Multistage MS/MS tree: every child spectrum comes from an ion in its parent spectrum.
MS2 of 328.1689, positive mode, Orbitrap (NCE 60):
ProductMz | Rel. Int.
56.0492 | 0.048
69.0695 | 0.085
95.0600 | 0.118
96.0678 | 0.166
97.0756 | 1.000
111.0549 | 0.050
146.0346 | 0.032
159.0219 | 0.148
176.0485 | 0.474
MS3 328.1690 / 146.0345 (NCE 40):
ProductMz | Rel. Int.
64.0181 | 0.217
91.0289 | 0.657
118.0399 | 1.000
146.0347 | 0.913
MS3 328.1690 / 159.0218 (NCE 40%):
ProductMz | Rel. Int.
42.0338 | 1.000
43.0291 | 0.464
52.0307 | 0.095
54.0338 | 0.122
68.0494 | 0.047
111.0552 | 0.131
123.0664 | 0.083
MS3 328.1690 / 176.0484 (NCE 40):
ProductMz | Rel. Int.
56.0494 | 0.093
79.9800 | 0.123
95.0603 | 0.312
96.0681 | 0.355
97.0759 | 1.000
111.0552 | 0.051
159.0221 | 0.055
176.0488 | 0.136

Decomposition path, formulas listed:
C15H26N3O3S+, minus C10H19NO gives C5H7N2O2S+
C15H26N3O3S+, minus C10H16O gives C5H10N3O2S+
ADDUCT	[M+H]+
FORMULA	C15H25N3O3S
SMILES	Cc1nn(C)cc1S(=O)(=O)NC(=O)CC1CCC(C)(C)CC1
